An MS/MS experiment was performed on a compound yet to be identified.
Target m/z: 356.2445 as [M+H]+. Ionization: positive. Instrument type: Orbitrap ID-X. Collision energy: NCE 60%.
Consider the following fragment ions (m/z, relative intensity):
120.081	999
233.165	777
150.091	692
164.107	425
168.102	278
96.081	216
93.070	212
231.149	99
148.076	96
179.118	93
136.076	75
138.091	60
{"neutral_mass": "355.2372", "precursor_ion": "C20H30N5O+", "fragments": "233.165 C14H21N2O+; 164.107 C10H14NO+; 150.091 C9H12NO+; 120.081 C8H10N+; 96.081 C6H10N+", "formula": "C20H29N5O", "rdbe": "9", "groups": "methoxy; tertiary amine; aniline nitrogen; pyridine; piperidine; pyrimidine", "name": "N-{1-[(4-methoxy-3,5-dimethylpyridin-2-yl)methyl]piperidin-3-yl}-N,5-dimethylpyrimidin-2-amine", "smiles": "C1CCN(Cc2ncc(C)c(OC)c2C)CC1N(C)c1ncc(C)cn1"}
